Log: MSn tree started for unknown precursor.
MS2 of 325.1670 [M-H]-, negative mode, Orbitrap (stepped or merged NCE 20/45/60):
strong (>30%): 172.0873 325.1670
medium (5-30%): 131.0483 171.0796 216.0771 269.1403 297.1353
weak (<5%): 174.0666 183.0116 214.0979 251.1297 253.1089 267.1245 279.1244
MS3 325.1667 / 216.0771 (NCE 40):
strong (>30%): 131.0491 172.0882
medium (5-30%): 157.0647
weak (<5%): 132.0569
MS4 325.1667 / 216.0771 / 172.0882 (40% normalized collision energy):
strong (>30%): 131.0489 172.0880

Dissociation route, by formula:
C18H21N4O2-, minus C7H11N gives C11H10N3O2-, minus CO2 gives C10H10N3-
Chemical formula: C18H22N4O2. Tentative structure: O=C(c1ccnc2nc(CC3CC3)[nH]c12)N1CCOCC12CCC2.
